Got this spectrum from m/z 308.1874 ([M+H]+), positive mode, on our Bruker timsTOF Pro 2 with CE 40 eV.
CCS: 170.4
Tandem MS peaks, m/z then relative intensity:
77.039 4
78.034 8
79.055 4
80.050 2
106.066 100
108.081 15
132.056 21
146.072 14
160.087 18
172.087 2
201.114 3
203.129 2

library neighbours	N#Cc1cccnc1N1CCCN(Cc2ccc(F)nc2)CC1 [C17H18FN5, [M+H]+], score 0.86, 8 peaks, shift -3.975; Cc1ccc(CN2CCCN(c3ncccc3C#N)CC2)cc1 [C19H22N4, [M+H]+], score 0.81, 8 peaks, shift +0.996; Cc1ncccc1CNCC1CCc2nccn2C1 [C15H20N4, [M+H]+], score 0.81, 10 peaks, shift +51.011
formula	C18H21N5
fragments	160.087 C9H10N3+, 146.072 C8H8N3+, 132.056 C7H6N3+, 108.081 C7H10N+, 106.066 C7H8N+, 79.055 C6H7+, 78.034 C5H4N+, 77.039 C6H5+
rdbe	11
name	2-{4-[1-(pyridin-3-yl)ethyl]-1,4-diazepan-1-yl}pyridine-3-carbonitrile
smiles	CC(c1cccnc1)N1CCCN(c2ncccc2C#N)CC1
